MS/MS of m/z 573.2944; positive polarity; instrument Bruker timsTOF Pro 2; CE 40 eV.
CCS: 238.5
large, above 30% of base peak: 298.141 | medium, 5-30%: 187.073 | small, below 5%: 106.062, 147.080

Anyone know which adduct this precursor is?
[2M+Na]+
If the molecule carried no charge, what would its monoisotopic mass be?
275.1521
Can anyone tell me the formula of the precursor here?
C32H42N2NaO6+
Assign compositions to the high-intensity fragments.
298.141 C16H21NNaO3+
Identify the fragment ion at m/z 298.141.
C16H21NNaO3+
Which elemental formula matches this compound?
C16H21NO3
DBE:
7
Groups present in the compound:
carboxylic acid, amide, benzene ring, piperidine
Any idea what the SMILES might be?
Cc1cc(C)c(C(=O)N2CCCCC2C(=O)O)c(C)c1
